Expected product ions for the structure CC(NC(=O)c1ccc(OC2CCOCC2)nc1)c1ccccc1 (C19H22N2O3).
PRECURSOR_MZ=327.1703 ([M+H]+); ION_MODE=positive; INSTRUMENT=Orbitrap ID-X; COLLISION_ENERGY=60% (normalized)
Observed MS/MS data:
43.018:51[C2H3O+] 55.054:35[C4H7+] 57.070:52[C4H9+] 67.054:101[C5H7+] 70.028:23[C3H4NO+] 78.034:94[C5H4N+] 96.044:33[C5H6NO+] 105.070:146[C8H9+] 120.080:84[C8H10N+] 122.023:61[C6H4NO2+] 124.039:44[C6H6NO2+] 139.050:999[C6H7N2O2+] 243.113:46[C14H15N2O2+]
